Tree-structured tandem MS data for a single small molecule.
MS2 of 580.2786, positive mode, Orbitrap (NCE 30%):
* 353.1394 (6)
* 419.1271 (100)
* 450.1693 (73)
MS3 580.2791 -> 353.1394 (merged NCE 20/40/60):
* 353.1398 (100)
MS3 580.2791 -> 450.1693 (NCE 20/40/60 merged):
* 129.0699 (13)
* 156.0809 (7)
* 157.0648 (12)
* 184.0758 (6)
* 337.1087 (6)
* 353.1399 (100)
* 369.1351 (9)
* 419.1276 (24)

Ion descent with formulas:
C30H39ClN7O3+ -(C8H22ClN3O2)-> C22H17N4O+
C30H39ClN7O3+ -(C6H14N2O)-> C24H25ClN5O2+
{"adduct": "[M+H]+", "formula": "C30H38ClN7O3", "smiles": "CNC(=O)c1ccccc1Nc1nc(Nc2ccc3c(c2OC)CCCC(N2CCN(CCO)CC2)C3)ncc1Cl"}
